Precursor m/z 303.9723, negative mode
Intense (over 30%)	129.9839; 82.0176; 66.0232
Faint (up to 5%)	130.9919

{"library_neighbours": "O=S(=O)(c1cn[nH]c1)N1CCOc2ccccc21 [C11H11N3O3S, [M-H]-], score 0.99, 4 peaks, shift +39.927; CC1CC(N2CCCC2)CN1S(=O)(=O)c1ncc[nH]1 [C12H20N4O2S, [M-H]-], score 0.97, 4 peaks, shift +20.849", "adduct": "[M-H]-", "formula": "C10H9Cl2N3O2S", "precursor_ion": "C10H8Cl2N3O2S-", "smiles": "CN(c1cc(Cl)cc(Cl)c1)S(=O)(=O)c1cn[nH]c1", "instrument": "Bruker timsTOF Pro 2", "collision_energy": "60 eV", "ccs": "160.9"}
